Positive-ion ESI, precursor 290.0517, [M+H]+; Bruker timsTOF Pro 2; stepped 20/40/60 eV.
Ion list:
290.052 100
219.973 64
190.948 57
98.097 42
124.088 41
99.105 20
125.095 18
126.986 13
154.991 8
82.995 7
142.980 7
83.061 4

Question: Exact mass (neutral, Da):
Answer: 289.0442
Question: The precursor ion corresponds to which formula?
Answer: C11H16NO4S2+
Question: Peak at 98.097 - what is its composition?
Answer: C6H12N+
Question: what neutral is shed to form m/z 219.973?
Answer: C5H10
Question: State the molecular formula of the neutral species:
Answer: C11H15NO4S2
Question: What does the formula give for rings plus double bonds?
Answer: 5
Question: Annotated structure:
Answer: CC1(C)CCN(S(=O)(=O)c2csc(C(=O)O)c2)C1
